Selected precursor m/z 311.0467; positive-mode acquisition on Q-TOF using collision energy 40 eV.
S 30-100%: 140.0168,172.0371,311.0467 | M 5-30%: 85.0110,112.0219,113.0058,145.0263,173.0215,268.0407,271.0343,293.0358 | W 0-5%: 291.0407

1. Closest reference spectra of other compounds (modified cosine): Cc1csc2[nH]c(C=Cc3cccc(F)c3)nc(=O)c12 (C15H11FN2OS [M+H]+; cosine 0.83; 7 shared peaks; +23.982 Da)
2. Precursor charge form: [M+H]+
3. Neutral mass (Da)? 310.0388
4. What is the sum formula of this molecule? C14H9F3N2OS
5. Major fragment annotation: 293.0358 C14H8F3N2S+, 291.0407 C14H9F2N2OS+, 271.0343 C14H8FN2OS+, 145.0263 C7H4F3+
6. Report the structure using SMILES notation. Cc1csc2nc(-c3cccc(C(F)(F)F)c3)[nH]c(=O)c12
